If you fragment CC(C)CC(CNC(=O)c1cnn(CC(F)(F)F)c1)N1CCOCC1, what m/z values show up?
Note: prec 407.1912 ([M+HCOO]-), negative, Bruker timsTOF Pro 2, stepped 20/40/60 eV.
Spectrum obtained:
+++ (over 30%) at m/z 361.1867 [C16H24F3N4O2-].
++ (5 to 30%) at m/z 109.0209 [C5H2FN2-] / 129.0272 [C5H3F2N2-] / 149.0314.
+ (up to 5%) at m/z 407.1950.
CCS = 194.6
